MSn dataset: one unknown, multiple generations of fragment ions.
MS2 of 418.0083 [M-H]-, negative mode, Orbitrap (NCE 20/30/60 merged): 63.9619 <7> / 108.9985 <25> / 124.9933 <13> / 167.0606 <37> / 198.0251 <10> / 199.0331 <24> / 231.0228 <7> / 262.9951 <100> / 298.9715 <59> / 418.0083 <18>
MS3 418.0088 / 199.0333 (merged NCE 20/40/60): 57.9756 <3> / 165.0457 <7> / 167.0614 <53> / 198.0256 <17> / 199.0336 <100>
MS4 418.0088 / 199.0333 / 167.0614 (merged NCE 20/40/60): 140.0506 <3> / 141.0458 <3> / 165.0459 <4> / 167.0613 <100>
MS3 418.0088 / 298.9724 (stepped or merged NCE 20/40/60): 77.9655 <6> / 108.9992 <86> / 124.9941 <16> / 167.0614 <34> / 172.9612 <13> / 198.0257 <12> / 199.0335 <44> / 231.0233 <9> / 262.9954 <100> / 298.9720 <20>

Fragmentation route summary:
C18H13ClN3O3S2-, minus C7H5NO gives C11H8ClN2O2S2-
Formula	C18H14ClN3O3S2
Smiles	O=C(Nc1ccccc1)NS(=O)(=O)c1cnccc1Sc1ccccc1Cl
Name	3-{[(anilinocarbonyl)amino]sulfonyl}-4-[(2-chlorophenyl)sulfanyl]pyridine
